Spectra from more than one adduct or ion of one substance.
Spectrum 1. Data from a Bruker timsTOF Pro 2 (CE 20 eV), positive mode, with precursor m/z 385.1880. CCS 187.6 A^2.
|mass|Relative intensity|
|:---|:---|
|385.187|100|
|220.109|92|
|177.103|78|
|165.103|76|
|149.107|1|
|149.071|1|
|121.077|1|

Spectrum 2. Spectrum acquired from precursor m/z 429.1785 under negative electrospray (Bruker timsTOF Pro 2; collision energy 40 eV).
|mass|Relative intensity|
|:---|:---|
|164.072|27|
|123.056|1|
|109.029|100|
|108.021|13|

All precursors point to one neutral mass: 384.1807 from 385.1880 as [M+H]+, 384.1803 from 429.1785 as [M+HCOO]-.
{"formula": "C20H24N4O4", "fragments": "from the [M+HCOO]- precursor, 164.072 C9H10NO2-; 109.029 C6H5O2-", "smiles": "N(Cc1cccnc1N1CCOCC1)C(=O)NCC1COc2ccccc2O1"}
